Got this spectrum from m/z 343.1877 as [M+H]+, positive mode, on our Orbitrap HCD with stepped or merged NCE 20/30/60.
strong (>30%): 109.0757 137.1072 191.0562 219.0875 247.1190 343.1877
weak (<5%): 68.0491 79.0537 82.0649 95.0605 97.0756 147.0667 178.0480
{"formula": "C17H22N6O2", "smiles": "CCn1c(NCCCn2nc(C)cc2C)nc2cc(C(=O)O)cnc21", "name": "2-{[3-(3,5-dimethyl-1H-pyrazol-1-yl)propyl]amino}-3-ethyl-3H-imidazo[4,5-b]pyridine-6-carboxylic acid"}
